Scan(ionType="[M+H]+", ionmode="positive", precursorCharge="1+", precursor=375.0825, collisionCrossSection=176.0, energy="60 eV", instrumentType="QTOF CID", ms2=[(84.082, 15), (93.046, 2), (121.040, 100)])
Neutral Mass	374.0742
Formula	C17H19BrN4O
Precursor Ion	C17H20BrN4O+
Fragments	121.040 C6H5N2O+; 84.082 C5H10N+
Rdbe	10
Smiles	O=C(Nc1ccncc1)N1CCCC(Nc2cccc(Br)c2)C1
